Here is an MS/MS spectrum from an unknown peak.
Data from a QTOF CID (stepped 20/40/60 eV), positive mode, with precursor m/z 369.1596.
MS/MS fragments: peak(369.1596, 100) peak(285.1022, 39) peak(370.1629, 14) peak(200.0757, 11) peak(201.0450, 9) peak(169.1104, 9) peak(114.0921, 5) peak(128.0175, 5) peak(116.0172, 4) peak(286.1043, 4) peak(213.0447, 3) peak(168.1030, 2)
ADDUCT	[M+H]+
FORMULA	C16H24N4O4S
SMILES	O=C1C(Sc2n[nH]c(=O)n2CC2CCCO2)CCN1C1CCOCC1
